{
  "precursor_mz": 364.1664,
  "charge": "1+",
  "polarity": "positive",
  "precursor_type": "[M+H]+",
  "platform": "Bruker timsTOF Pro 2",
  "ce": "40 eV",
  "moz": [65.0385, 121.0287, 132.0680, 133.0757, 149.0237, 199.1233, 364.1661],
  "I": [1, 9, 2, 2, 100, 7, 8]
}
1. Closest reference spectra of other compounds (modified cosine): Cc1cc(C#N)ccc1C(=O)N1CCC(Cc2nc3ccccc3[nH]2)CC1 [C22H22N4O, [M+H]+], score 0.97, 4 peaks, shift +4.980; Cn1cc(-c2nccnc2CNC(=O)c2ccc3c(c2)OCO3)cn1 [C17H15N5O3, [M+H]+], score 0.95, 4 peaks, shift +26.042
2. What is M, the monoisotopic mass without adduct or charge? 363.1583
3. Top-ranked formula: C21H21N3O3
4. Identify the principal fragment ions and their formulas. 199.1233 C13H15N2+; 149.0237 C8H5O3+; 121.0287 C7H5O2+
5. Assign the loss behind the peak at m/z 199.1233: C8H7NO3
6. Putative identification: 4-{4-[(1H-1,3-benzodiazol-2-yl)methyl]piperidine-1-carbonyl}benzoic acid
7. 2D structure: O=C(c1ccc(C(=O)O)cc1)N1CCC(Cc2nc3ccccc3[nH]2)CC1
